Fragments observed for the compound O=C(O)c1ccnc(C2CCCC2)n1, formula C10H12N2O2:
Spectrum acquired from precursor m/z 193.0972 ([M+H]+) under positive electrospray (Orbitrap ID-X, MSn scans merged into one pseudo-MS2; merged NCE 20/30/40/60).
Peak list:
m_z 41.0385; ab 16; assignment C3H5+
m_z 52.0180; ab 18
m_z 54.0337; ab 5
m_z 69.0697; ab 67; assignment C5H9+
m_z 79.0289; ab 85; assignment C4H3N2+
m_z 130.0651; ab 3; assignment C9H8N+
m_z 147.0914; ab 100; assignment C9H11N2+
m_z 149.1071; ab 4; assignment C9H13N2+
m_z 193.0971; ab 82; assignment C10H13N2O2+
